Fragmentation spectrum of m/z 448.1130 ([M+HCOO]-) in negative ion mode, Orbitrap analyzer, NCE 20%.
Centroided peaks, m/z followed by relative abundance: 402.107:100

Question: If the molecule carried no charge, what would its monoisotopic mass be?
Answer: 403.1144
Question: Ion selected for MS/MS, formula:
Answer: C21H17F3N3O5-
Question: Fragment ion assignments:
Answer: 402.107 C20H15F3N3O3-
Question: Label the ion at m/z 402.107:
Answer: C20H15F3N3O3-
Question: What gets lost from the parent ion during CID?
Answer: CH2O2 (formic acid from the adduct) to 402.107
Question: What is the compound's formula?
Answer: C20H16F3N3O3
Question: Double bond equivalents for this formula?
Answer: 13
Question: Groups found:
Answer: amide; lactam; benzene ring; indole; piperazine; trifluoromethyl
Question: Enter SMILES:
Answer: O=C1NCCN(C(=O)c2ccc3cc[nH]c3c2)C1c1ccc(OC(F)(F)F)cc1
